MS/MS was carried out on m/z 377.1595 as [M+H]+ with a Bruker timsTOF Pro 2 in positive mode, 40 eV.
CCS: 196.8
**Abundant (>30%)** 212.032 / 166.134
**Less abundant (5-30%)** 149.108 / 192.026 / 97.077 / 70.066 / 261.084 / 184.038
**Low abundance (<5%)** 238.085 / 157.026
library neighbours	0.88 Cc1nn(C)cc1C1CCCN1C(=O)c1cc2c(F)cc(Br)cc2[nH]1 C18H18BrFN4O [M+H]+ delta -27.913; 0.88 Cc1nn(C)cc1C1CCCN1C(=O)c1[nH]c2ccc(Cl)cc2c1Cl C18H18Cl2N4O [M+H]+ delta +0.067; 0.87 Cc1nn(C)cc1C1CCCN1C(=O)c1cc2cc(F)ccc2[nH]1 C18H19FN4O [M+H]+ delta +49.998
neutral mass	376.1511
formula	C19H19F3N4O
precursor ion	C19H20F3N4O+
diagnostic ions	70.066 = pyrrolinium (proline/pyrrolidine immonium)
smiles	Cc1nn(C)cc1C1CCCN1C(=O)c1cc2ccc(C(F)(F)F)cc2[nH]1
